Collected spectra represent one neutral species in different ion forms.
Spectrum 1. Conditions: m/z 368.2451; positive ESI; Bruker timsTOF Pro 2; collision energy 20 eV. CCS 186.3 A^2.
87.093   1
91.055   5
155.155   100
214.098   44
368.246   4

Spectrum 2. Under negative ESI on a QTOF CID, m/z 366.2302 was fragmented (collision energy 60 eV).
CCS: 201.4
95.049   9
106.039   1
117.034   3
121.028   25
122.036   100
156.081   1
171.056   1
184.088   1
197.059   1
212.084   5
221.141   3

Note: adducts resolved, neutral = 367.2378 from 368.2451 as [M+H]+; 367.2375 from 366.2302 as [M-H]-.
{"formula": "C21H29N5O", "fragments": "from the [M-H]- precursor, 212.084 C12H10N3O-, 122.036 C5H4N3O-, 121.028 C5H3N3O-", "smiles": "Cc1cc(NC(=O)N2CCN(C3CCCC3)CC2)n(Cc2ccccc2)n1"}
